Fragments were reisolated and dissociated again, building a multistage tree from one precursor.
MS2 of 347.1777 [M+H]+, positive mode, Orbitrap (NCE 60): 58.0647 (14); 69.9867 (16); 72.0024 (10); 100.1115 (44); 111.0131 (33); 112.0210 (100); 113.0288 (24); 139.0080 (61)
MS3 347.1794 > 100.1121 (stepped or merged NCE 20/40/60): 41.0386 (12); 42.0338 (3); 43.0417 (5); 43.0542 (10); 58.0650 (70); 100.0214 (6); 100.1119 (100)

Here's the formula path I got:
C19H27N2O2S+ -(C13H13NO2S)-> C6H14N+
Formula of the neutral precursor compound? C19H26N2O2S. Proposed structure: CCCN(CCC)C(=O)c1sc(COc2ccc(C)cc2)nc1C. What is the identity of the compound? 4-methyl-2-[(4-methylphenoxy)methyl]-N,N-dipropyl-1,3-thiazole-5-carboxamide.
